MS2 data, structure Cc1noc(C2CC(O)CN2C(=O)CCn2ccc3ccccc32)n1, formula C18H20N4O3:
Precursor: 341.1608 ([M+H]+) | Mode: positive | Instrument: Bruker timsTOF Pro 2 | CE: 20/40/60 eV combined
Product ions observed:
68.0498;4
86.0602;20
103.0546;6
130.0655;100
170.0930;10
172.0760;7
257.1291;4
341.1616;32
